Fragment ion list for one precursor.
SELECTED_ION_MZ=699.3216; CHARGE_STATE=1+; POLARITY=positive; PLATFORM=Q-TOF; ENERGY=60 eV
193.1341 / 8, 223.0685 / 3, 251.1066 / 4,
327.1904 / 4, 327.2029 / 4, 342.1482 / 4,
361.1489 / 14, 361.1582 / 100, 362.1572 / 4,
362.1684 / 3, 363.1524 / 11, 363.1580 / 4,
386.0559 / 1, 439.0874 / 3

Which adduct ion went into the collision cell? [2M+Na]+
Neutral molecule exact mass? 338.1664
Elemental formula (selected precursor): C34H52N4NaO6S2+
Which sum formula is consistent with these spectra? C17H26N2O3S
Unsaturation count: 6
Functional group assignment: amide, sulfone, aniline nitrogen, benzene ring, piperidine
In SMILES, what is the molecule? CCCC(=O)NC1CCCN(c2ccc(S(=O)(=O)CC)cc2)C1
